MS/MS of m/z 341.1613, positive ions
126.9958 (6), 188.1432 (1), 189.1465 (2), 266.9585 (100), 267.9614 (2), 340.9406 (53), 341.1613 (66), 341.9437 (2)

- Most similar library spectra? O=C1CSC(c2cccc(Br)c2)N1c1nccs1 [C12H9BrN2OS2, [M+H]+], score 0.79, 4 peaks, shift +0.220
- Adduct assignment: [M+Na]+
- Give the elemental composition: C13H26N4O3S
- Instrument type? Orbitrap ID-X
- Energy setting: NCE 20
